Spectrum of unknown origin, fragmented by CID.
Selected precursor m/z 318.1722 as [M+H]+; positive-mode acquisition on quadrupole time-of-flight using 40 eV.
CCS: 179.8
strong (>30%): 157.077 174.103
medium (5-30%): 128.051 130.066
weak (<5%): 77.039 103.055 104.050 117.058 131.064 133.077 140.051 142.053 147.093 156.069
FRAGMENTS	174.103 C10H12N3+, 157.077 C10H9N2+, 130.066 C9H8N+
DIAGNOSTIC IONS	77.039 = phenyl
FORMULA	C19H19N5
RDBE	13
SMILES	Cc1cc(C)c(C#N)c(N(C)Cc2cnn(-c3ccccc3)c2)n1
